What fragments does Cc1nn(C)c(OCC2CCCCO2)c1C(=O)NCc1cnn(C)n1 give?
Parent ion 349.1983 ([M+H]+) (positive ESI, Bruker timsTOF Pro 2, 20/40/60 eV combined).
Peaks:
peak|Product m/z|abundance [%]|assignment
1|77.040|2.5|
2|79.055|8.4|C6H7+
3|81.071|19.6|C6H9+
4|96.057|74.2|C4H6N3+
5|97.065|70.4|C6H9O+
6|99.081|53.0|C6H11O+
7|113.072|14.8|C5H9N2O+
8|113.083|41.0|C4H9N4+
9|125.072|2.9|C6H9N2O+
10|139.051|78.8|C6H7N2O2+
11|141.067|48.2|C6H9N2O2+
12|157.061|2.3|
13|181.098|4.7|C9H13N2O2+
14|208.120|10.8|
15|209.129|19.9|C11H17N2O2+
16|211.147|9.8|
17|233.115|27.5|C10H13N6O+
18|237.124|79.6|C12H17N2O3+
19|251.126|100.0|C10H15N6O2+
20|349.199|23.6|C16H25N6O3+
CCS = 183.2
